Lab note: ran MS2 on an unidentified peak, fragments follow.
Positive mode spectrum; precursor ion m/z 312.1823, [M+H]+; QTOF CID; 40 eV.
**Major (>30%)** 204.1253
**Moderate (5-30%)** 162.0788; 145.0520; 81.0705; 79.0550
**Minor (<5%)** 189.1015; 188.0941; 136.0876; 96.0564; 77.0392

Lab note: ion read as [M+H]+, so M = 312.1823 - 1.0073 = 311.1750 Da.
For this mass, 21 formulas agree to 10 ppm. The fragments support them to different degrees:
C17H21N5O +1.3 ppm, 100%
C14H22FN5O2 -2.3 ppm, 100%
C15H26N3O2P -4.0 ppm, 100%
C16H26ClN3O -4.6 ppm, 97%
C12H27FN3O3P -7.7 ppm, 97%
Coverage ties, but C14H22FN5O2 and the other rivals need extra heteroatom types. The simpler C17H21N5O is right (+1.3 ppm; RDBE 10).
The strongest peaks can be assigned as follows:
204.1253 C10H14N5+, loss of C7H8O
162.0788 C7H8N5+, loss of C10H14O
145.0520 C7H5N4+, loss of C10H17NO
81.0705 C6H9+, loss of C11H13N5O
79.0550 C6H7+, loss of C11H15N5O
Explained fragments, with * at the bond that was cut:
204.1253 *Nc1cc(C(C)C)nn1-c1ncccn1
162.0788 *Nc1cc(*)nn1-c1ncccn1
145.0520 *c1cc(*)n(-c2ncccn2)n1
81.0705 *C1CC=CCC1
So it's n1cccnc1-n1nc(C(C)C)cc1NC(=O)C1CC=CCC1, which fits C17H21N5O.
